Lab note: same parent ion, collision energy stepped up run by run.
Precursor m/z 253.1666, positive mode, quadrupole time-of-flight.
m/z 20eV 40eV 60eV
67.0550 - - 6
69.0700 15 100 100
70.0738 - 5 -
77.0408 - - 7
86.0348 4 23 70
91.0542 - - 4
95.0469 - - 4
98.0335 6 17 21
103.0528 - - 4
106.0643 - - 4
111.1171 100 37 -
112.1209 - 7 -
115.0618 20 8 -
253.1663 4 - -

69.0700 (C5H9+) becomes the base peak at high energy, while 111.1171 (C8H15+) holds that role at low energy.
What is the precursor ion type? [M+H]+. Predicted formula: C12H20N4O2. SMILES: CC1(C(=O)NCc2nnc(N)o2)CCCCCC1.
